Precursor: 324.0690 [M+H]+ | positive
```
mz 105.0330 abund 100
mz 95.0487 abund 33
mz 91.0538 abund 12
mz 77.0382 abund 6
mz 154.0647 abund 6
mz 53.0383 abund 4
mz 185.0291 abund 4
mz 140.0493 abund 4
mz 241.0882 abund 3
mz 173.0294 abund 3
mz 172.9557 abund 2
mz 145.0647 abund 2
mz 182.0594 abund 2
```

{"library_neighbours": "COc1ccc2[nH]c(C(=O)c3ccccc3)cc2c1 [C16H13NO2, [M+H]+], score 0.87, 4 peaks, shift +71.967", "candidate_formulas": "C18H13NO3S (+0.3 ppm), C10H9N7O6 (+0.9 ppm), C13H8F3N5O2 (-4.0 ppm), C7H16ClF2N5O3S (-4.1 ppm); 39 CHNOPSFCl formulas within 5 ppm", "formula": "C18H13NO3S", "fragments": "105.0330 C7H5O+, 91.0538 C7H7+, 77.0382 C6H5+", "diagnostic_ions": "105.0330 = benzoyl; 77.0382 = phenyl", "groups": "ketone; aniline nitrogen; sulfonamide; benzene ring", "smiles": "O=C(CN1c2cccc3cccc(c23)S1(=O)=O)c1ccccc1", "instrument": "Orbitrap ID-X", "collision_energy": "NCE 60%"}
